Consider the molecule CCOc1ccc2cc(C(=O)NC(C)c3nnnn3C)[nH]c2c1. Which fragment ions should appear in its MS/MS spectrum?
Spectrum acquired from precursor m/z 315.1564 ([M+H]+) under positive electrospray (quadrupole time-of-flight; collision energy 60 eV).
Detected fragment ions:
strong (>30%): 105.0340
medium (5-30%): 132.0446 160.0374
CCS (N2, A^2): 182.0
